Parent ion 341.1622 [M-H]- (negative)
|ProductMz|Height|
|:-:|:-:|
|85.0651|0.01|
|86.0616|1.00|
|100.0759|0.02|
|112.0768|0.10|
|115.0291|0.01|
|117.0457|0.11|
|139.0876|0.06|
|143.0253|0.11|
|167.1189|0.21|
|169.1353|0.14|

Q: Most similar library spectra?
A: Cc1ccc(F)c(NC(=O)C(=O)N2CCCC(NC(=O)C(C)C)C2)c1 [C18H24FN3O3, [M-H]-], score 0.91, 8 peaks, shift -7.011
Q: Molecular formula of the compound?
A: C18H22N4O3
Q: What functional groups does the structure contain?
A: amide; nitrile; benzene ring; piperidine
Q: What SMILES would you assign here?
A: c1c(C#N)cccc1NC(=O)C(=O)N1CCCC(NC(=O)C(C)C)C1
Q: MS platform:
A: Bruker timsTOF Pro 2
Q: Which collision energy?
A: 60 eV
Q: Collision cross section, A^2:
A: 184.8
